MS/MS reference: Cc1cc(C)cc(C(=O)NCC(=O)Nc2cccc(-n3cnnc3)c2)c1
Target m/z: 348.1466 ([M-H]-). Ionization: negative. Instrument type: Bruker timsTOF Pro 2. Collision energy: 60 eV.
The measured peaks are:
(68.0265,35) (90.0354,8) (132.0570,100) (159.0681,29)
Collision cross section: 195.4
